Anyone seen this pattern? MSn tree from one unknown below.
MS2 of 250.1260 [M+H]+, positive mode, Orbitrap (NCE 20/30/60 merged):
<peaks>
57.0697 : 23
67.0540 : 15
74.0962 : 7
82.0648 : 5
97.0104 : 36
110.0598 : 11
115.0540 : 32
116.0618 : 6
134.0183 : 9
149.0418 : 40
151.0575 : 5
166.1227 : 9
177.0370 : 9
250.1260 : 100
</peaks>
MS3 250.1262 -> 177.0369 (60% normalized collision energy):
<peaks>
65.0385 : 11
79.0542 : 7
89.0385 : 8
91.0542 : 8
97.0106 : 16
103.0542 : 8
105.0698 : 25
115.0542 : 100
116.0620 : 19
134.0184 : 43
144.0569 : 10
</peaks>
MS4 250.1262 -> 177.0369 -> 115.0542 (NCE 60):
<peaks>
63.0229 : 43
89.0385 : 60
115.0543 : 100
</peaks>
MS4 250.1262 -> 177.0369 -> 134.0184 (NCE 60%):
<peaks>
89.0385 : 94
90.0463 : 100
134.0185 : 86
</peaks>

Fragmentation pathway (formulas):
C14H20NOS+ -(C4H11N)-> C10H9OS+ -(CH2OS)-> C9H7+
C14H20NOS+ -(C4H11N)-> C10H9OS+ -(C2H3O)-> C8H6S+
FORMULA: C14H19NOS
SMILES: CC(C)CNC(=O)C=CC=CCc1cccs1
NAME: (2E,4E)-N-Isobutyl-6-(2-thienyl)hexa-2,4-dienamide
